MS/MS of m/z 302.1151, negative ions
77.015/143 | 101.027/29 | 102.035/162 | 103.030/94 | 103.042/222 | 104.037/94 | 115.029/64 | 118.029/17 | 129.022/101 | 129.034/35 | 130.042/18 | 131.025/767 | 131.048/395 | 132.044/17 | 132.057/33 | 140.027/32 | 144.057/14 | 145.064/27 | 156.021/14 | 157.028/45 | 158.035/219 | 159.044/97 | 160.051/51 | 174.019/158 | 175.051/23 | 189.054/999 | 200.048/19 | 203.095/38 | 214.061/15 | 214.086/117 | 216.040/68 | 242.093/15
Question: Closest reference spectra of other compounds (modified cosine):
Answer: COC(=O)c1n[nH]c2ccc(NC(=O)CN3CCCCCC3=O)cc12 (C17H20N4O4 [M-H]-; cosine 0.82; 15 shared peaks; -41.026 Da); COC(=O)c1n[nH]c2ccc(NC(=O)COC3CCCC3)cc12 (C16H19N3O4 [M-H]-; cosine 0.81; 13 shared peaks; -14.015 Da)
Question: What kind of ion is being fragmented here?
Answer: [M-H]-
Question: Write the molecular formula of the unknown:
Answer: C15H17N3O4
Question: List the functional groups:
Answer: ester; amide; methoxy; benzene ring; pyrazole
Question: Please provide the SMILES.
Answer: COC(=O)c1n[nH]c2ccc(NC(=O)CC3CCCO3)cc12
Question: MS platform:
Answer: Bruker timsTOF Pro 2
Question: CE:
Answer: 60 eV
Question: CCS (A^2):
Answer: 174.2
